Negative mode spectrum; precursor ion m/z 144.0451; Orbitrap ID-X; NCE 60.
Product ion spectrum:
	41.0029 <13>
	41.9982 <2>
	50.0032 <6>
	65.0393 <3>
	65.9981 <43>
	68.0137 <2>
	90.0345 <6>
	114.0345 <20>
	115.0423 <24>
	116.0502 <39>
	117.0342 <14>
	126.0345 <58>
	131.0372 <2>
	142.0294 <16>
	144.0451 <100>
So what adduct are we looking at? [M-H]-
Formula: C9H7NO
Biosynthetic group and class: Alkaloids / Tryptophan alkaloids / Simple indole alkaloids
Which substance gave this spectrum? INDOLE-3-CARBOXALDEHYDE
Annotation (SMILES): O=Cc1c[nH]c2ccccc12
Organisms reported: Isatis tinctoria, Taraxacum mongolicum, Taraxacum formosanum and 16 more
